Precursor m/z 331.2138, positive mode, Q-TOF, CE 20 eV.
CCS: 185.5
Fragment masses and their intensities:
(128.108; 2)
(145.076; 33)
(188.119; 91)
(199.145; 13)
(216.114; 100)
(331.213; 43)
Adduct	[M+H]+
Formula	C18H26N4O2
Smiles	CC1CN(C(=O)CN(C)Cc2nc3ccccc3n2C)CC(C)O1
